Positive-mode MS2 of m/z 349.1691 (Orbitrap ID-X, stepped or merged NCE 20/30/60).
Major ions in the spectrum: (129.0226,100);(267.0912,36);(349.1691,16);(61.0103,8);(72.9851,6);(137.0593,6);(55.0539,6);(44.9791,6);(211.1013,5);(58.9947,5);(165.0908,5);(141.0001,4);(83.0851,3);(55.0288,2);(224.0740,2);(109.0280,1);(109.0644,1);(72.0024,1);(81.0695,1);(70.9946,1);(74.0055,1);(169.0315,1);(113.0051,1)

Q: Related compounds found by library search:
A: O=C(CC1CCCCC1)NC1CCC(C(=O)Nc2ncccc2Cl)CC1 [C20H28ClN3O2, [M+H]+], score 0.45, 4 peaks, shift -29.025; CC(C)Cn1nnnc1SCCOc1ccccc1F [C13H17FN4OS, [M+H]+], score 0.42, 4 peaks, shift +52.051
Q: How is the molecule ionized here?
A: [M+H]+
Q: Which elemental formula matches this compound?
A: C17H24N4O2S
Q: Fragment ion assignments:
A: 267.0912 C11H15N4O2S+; 137.0593 C8H9O2+; 129.0226 C3H5N4S+; 61.0103 C2H5S+; 55.0539 C4H7+
Q: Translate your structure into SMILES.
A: CCOc1ccc(OCCSc2nnnn2C2CCCCC2)cc1
